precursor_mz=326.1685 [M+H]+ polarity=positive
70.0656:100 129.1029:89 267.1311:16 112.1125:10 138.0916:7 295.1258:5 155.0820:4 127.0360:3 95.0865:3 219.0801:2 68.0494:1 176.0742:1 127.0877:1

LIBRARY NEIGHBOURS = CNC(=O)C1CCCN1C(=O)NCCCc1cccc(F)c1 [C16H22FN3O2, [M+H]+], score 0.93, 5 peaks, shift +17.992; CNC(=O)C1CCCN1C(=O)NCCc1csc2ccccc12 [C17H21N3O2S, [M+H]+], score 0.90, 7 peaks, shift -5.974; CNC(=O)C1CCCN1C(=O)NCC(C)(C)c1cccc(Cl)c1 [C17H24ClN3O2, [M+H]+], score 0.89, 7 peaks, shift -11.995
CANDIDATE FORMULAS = C11H19N9O3 (+0.4 ppm), C16H21F2N3O2 (+3.2 ppm), C13H28ClN3O2S (+6.6 ppm), C19H20FN3O (+6.7 ppm), C9H18F3N9O (+7.9 ppm); 29 CHNOPSFCl formulas within 10 ppm
FORMULA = C16H21F2N3O2
PRECURSOR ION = C16H22F2N3O2+
NEUTRAL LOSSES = CH5N (methylamine) to 295.1258
GROUPS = amide; urea; benzene ring; pyrrolidine; aryl fluoride
SMILES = CNC(=O)C1CCCN1C(=O)NCC(C)c1ccc(F)c(F)c1
INSTRUMENT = Bruker timsTOF Pro 2
COLLISION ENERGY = 20/40/60 eV combined
CCS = 170.7
